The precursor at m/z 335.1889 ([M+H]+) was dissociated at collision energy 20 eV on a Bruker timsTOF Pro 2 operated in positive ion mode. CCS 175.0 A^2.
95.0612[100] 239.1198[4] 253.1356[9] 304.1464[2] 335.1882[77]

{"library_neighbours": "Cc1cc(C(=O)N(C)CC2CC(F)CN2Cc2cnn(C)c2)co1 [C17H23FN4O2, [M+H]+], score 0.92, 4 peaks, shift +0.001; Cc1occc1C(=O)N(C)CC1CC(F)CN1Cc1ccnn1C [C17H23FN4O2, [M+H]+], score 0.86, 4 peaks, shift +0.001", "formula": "C17H23FN4O2", "groups": "amide; tertiary amine; pyrrolidine; furan; pyrazole", "smiles": "n1cc(CN2CC(F)CC2CN(C)C(=O)c2ccoc2C)cn1C"}
